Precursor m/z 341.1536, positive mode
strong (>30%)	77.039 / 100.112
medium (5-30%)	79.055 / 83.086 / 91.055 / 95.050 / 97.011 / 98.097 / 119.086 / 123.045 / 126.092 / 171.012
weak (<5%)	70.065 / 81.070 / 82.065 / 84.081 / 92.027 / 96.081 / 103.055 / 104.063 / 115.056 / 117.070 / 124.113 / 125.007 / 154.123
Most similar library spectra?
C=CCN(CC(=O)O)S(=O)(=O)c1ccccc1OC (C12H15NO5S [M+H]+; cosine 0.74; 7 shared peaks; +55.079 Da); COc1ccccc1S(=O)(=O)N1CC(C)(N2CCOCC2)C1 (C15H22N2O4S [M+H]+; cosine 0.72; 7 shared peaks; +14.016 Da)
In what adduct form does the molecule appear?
[M+H]+
Molecule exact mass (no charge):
340.1457
Composition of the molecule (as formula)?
C16H24N2O4S
Annotated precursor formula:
C16H25N2O4S+
Annotated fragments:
100.112 C6H14N+, 79.055 C6H7+, 77.039 C6H5+
Which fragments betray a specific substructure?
77.039 = phenyl
Which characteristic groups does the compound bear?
amide; methoxy; sulfonamide; benzene ring; piperidine
Which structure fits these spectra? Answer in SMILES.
O=S(=O)(NCCC(=O)N1CCCC(C)C1)c1ccccc1OC
Which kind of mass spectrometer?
Bruker timsTOF Pro 2
Energy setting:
60 eV
CCS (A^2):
178.6
